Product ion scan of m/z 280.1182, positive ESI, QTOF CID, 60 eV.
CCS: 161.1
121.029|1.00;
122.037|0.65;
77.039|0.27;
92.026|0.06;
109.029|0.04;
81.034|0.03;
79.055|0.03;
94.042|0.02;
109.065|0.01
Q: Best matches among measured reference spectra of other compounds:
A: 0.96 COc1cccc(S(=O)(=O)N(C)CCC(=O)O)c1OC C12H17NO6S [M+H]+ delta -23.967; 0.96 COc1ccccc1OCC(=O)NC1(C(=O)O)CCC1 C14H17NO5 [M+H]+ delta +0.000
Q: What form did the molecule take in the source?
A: [M+H]+
Q: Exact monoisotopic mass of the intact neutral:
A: 279.1107
Q: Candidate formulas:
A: C14H17NO5 (+0.9 ppm), C12H19F2NO2S (+1.7 ppm), C7H14F5N5O (-3.3 ppm), C12H22FNOS2 (-6.3 ppm); 18 CHNOPSFCl formulas within 10 ppm
Q: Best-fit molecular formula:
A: C14H17NO5
Q: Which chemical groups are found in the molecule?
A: carboxylic acid, amide, methoxy, benzene ring
Q: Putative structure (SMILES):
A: COc1ccccc1OCC(=O)N(CC(=O)O)C1CC1
Q: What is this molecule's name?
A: 2-[N-cyclopropyl-2-(2-methoxyphenoxy)acetamido]acetic acid
